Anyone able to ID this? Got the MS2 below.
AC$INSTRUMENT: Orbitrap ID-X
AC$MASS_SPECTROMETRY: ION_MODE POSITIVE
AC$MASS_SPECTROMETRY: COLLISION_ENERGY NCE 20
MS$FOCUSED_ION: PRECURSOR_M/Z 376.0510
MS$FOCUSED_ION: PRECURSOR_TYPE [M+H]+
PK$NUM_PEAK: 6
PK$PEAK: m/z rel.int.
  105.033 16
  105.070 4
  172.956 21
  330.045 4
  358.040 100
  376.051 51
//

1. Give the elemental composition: C19H15Cl2NO3
2. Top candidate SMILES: O=C(O)CCCc1nc(-c2ccc(Cl)c(Cl)c2)c(-c2ccccc2)o1
